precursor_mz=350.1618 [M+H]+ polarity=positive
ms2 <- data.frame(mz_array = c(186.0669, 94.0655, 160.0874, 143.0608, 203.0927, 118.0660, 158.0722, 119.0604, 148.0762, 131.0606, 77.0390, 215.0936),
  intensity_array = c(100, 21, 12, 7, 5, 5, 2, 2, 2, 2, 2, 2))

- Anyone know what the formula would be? C19H19N5O2
- Structure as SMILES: O=C(CCNC(=O)Nc1ccn(-c2ccccc2)n1)Nc1ccccc1
- Instrument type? Bruker timsTOF Pro 2
- CE: 40 eV
- Collision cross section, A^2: 191.1
